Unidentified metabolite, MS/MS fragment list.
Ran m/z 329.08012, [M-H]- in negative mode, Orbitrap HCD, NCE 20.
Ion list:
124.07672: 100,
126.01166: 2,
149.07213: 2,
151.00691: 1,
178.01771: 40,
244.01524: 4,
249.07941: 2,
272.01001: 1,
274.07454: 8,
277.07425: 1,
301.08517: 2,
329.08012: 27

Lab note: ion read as [M-H]-, so M = 329.08012 + 1.0073 = 330.0874 Da.
Taking C16H15ClN4O2 from the 43 candidates at 5 ppm (-2.9 ppm error, RDBE 11).
Can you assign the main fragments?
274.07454 C14H13ClN3O-, loss of C2HNO
178.01771 C8H5ClN3-, loss of C8H9NO2
124.07672 C7H10NO-, loss of C9H4ClN3O
Matched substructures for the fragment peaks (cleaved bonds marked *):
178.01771 *C(C#N)=NNc1cccc(Cl)c1
124.07672 *c1cc(C(C)(C)C)on1
Hit: ESI-09, C16H15ClN4O2, CC(C)(C)c1cc(C(=O)C(C#N)=NNc2cccc(Cl)c2)no1
